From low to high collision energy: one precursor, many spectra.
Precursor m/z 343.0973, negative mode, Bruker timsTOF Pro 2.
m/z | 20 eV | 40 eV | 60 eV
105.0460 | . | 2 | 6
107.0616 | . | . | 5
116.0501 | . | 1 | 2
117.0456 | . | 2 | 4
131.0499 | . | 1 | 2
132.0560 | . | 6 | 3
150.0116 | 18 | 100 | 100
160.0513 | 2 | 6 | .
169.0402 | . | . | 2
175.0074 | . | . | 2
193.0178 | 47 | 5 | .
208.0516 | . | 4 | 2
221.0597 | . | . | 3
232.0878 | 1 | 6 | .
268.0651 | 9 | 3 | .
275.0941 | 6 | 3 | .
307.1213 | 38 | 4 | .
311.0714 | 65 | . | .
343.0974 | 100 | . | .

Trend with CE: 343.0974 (C17H16ClN4O2-) dominant early, 150.0116 (C8H5ClN-) dominant late.
Adduct: [M-H]-
Fragments: 311.0714 C16H12ClN4O-, 307.1213 C17H15N4O2-, 193.0178 C9H6ClN2O-, 150.0116 C8H5ClN-
Formula: C17H17ClN4O2
Smiles: COC1CC(c2ncc[nH]2)N(C(=O)c2[nH]c3ccccc3c2Cl)C1
Name: 3-chloro-2-[(4R)-2-(1H-imidazol-2-yl)-4-methoxypyrrolidine-1-carbonyl]-1H-indole
